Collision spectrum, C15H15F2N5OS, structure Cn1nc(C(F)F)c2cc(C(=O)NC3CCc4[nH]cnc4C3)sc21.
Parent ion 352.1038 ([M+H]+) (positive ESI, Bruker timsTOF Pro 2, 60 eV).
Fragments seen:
mz = [77.040, 80.051, 93.058, 94.066, 104.050, 119.061, 121.077, 145.988, 169.024, 187.014, 212.029, 215.010]
intensity = [540, 90, 111, 978, 482, 260, 1000, 127, 131, 106, 120, 673]
CCS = 189.2
